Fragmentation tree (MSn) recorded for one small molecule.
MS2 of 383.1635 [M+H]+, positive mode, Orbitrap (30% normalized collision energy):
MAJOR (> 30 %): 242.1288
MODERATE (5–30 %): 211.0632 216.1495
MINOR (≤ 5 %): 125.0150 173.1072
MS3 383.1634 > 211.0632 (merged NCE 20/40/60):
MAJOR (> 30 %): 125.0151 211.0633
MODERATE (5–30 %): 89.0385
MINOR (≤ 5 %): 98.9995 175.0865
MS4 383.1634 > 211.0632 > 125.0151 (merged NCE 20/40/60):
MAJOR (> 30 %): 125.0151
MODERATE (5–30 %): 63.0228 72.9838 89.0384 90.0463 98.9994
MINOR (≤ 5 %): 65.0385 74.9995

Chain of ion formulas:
C21H24ClN4O+ -(C11H12N2)-> C10H12ClN2O+ -(C3H6N2O)-> C7H6Cl+
1. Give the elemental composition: C21H23ClN4O
2. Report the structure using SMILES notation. Cc1nn(CCNC(=O)NCc2ccc(Cl)cc2)c(C)c1-c1ccccc1
